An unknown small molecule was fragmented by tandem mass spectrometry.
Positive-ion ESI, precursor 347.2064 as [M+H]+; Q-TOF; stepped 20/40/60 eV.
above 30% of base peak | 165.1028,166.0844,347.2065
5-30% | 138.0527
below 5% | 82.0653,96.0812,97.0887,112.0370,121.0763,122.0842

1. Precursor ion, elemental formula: C16H26F3N4O+
2. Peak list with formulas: 166.0844 C7H11F3N+, 165.1028 C9H13N2O+, 138.0527 C5H7F3N+
3. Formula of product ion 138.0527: C5H7F3N+
4. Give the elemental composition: C16H25F3N4O
5. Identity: 3-tert-butyl-1-methyl-N-[1-methyl-6-(trifluoromethyl)piperidin-3-yl]-1H-pyrazole-5-carboxamide
6. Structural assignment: N1(C)CC(NC(=O)c2cc(C(C)(C)C)nn2C)CCC1C(F)(F)F
